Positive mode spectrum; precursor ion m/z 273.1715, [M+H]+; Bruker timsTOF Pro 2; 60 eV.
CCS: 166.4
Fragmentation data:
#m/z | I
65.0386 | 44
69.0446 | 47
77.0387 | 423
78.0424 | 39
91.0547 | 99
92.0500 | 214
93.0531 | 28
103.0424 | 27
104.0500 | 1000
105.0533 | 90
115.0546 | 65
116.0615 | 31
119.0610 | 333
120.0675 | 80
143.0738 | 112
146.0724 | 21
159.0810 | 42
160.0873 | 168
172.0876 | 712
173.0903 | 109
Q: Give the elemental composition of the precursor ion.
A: C15H21N4O+
Q: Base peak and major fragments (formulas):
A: 172.0876 C10H10N3+; 160.0873 C9H10N3+; 92.0500 C6H6N+; 77.0387 C6H5+; 65.0386 C5H5+
Q: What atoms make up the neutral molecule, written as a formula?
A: C15H20N4O
Q: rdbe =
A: 8
Q: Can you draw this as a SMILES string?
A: CC(C)CC(=O)NCCc1nc(-c2ccccc2)n[nH]1
Q: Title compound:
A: 3-methyl-N-[2-(3-phenyl-1H-1,2,4-triazol-5-yl)ethyl]butanamide
